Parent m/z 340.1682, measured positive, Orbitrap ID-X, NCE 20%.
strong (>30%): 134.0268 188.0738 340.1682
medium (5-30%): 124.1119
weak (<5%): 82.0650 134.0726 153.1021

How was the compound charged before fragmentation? [M+H]+
Monoisotopic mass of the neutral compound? 339.1617
MolecularFormula: C16H25N3O3S
Formula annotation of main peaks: 188.0738 C8H14NO2S+, 153.1021 C8H13N2O+, 134.0268 C4H8NO2S+
Molecular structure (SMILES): CC(C)(C)c1ccc(OCC2CCN(S(=O)(=O)C3CC3)C2)nn1
